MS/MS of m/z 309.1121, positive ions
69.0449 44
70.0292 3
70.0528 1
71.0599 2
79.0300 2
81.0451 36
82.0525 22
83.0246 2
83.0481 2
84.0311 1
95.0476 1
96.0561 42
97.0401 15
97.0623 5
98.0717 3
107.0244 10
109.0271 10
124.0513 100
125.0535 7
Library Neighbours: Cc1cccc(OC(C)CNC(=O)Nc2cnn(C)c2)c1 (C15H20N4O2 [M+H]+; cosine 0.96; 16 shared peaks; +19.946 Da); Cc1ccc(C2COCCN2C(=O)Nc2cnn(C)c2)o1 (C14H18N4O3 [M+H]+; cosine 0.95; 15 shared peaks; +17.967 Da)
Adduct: [M+H]+
Neutral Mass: 308.1040
Formula: C14H17ClN4O2
Fragments: 124.0513 C5H6N3O+; 96.0561 C4H6N3+; 82.0525 C4H6N2+; 81.0451 C4H5N2+; 69.0449 C3H5N2+
Smiles: CC(CNC(=O)Nc1cnn(C)c1)Oc1cccc(Cl)c1
Instrument: Bruker timsTOF Pro 2
Collision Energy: 60 eV
Ccs: 172.5
